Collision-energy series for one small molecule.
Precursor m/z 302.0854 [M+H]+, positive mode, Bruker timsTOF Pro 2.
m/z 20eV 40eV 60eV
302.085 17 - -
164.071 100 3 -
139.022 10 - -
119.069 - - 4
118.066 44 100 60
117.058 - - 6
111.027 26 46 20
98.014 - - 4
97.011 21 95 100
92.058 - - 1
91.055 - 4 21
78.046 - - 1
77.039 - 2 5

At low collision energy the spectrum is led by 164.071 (C9H10NO2+); at high energy, 97.011 (C5H5S+) takes over.
{"fragments": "164.071 C9H10NO2+; 118.066 C8H8N+; 111.027 C6H7S+; 97.011 C5H5S+; 91.055 C7H7+", "formula": "C16H15NO3S", "smiles": "O=C(O)C1CN(C(=O)CCc2ccsc2)c2ccccc21"}
